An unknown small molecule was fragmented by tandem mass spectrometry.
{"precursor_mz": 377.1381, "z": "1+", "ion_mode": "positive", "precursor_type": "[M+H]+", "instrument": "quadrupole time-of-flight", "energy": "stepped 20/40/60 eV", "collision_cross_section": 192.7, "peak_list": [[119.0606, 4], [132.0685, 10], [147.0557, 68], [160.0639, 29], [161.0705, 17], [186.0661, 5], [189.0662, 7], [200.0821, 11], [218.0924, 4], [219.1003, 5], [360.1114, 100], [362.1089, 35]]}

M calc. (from [M+H]+): 377.1381 - 1.0073 = 376.1308 Da
The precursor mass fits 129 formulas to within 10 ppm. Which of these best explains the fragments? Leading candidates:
C18H21ClN4O3 +1.6 ppm, 88%
C14H22F2N6S2 -1.9 ppm, 88%
C17H21N4O4P +2.1 ppm, 88%
C18H21ClN4O3 or C14H22F2N6S2? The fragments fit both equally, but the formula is C18H21ClN4O3 (+1.6 ppm, RDBE 10).
MS2 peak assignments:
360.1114 C18H19ClN3O3+, loss of ammonia (H3N)
200.0821 C11H10N3O+, loss of C7H12ClNO2
189.0662 C10H9N2O2+, loss of C8H13ClN2O
186.0661 C10H8N3O+, loss of C8H14ClNO2
161.0705 C9H9N2O+, loss of C9H13ClN2O2
147.0557 C8H7N2O+, loss of C10H15ClN2O2
132.0685 C8H8N2+, loss of C10H14ClN2O3
Everything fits Cc1cc(Cl)ccc1OCC(=O)NCC1CCn2ncc(C(N)=O)c2C1, a C18H21ClN4O3 molecule.
